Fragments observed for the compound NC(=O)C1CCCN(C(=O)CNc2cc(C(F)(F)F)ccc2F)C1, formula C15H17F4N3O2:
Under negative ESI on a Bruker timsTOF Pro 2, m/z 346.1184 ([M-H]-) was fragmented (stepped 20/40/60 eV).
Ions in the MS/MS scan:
strong (>30%): 185.0331 [C8H4F3N2-] 213.0282 [C9H4F3N2O-] 215.0444 326.1128 [C15H15F3N3O2-]
medium (5-30%): 235.0528 346.1214 [C15H16F4N3O2-]
weak (<5%): 170.0221 [C8H3F3N-] 195.0364 214.0356 [C9H5F3N2O-] 235.0491
